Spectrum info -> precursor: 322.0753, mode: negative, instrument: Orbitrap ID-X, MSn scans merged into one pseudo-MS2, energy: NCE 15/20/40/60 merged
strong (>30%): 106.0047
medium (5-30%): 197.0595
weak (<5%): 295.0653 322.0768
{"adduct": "[M-H]-", "formula": "C18H14ClN3O", "fragments": "197.0595 C11H7N3O-, 106.0047 C4N3O-", "groups": "nitrile; benzene ring; aryl chloride", "smiles": "N#Cc1nc(Cc2ccccc2)oc1NCc1ccccc1Cl"}
